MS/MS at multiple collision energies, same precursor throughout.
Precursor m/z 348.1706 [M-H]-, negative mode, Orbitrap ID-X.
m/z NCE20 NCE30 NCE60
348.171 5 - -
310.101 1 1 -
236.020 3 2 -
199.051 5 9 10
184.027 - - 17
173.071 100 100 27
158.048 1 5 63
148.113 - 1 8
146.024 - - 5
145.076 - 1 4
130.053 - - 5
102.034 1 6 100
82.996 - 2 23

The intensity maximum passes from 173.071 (C10H9N2O-) at low energy to 102.034 (C7H4N-) at high energy.
- Formula: C21H23N3O2
- SMILES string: CCCCc1ccc(NC(=O)Cc2nn(C)c(=O)c3ccccc23)cc1
- What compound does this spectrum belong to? N-(4-butylphenyl)-2-(3-methyl-4-oxo-3,4-dihydrophthalazin-1-yl)acetamide
